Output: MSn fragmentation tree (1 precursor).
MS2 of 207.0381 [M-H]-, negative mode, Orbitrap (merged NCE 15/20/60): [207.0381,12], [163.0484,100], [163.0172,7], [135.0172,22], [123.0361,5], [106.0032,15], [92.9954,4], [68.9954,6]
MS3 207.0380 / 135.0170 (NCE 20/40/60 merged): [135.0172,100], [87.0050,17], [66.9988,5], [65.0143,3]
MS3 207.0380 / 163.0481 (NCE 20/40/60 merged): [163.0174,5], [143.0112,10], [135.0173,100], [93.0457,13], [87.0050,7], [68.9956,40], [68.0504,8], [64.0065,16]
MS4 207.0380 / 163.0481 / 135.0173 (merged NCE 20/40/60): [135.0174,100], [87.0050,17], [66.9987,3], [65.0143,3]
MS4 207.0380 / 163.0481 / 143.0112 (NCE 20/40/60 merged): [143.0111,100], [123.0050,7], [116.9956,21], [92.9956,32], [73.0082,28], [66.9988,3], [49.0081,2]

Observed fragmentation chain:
C7H6F3N2O2-, minus C3H4O2 gives C4H2F3N2-
C7H6F3N2O2-, minus CO2 gives C6H6F3N2-, minus C2H4 gives C4H2F3N2-
formula	C7H7F3N2O2
smiles	CCn1cc(C(=O)O)c(C(F)(F)F)n1
